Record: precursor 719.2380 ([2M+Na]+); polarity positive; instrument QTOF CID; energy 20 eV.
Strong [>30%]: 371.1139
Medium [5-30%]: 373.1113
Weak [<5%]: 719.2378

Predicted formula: C18H21ClN2O3
